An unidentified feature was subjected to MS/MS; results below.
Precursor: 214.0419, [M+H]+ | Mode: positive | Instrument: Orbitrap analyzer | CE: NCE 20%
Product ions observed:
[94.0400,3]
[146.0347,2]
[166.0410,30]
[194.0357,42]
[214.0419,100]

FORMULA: C8H5F2N3O2
SMILES: O=C(O)c1cnc2ccnn2c1C(F)F
